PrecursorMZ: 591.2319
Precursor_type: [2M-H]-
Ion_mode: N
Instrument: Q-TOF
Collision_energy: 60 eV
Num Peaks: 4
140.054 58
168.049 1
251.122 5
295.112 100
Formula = C14H20N2O3S
Precursor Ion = C28H39N4O6S2-
Fragments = 295.112 C14H19N2O3S-; 251.122 C13H19N2OS-; 140.054 C7H10NS-
Smiles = CC(C)(C)c1ncc(C(=O)N2CCC(C(=O)O)CC2)s1
